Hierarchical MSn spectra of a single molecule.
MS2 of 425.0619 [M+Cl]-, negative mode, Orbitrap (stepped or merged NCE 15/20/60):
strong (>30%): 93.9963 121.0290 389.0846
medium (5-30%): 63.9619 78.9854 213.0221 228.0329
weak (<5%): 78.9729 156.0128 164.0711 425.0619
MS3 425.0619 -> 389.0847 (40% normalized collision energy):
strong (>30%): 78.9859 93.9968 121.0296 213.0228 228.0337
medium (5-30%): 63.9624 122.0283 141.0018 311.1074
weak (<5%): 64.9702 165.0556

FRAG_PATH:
C15H22ClN2O6S2- -(ClH)-> C15H21N2O6S2-
- Formula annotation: C15H22N2O6S2
- Top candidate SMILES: CCOC(=O)c1cccc(S(=O)(=O)N2CCCC(NS(C)(=O)=O)C2)c1
